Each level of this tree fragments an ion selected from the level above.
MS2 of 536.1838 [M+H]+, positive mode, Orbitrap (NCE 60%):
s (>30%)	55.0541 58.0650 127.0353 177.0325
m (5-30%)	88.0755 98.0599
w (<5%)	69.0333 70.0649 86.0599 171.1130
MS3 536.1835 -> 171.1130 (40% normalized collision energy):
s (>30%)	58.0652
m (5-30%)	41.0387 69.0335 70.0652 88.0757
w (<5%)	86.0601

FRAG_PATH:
C23H30F4N3O5S+ -(C15H15F4NO3S)-> C8H15N2O2+
1. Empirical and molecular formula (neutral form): C23H29F4N3O5S
2. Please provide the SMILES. CCC(NC(=O)C(CS(=O)(=O)CC1CC1)NC(c1ccc(F)cc1)C(F)(F)F)C(=O)C(=O)NC1CC1
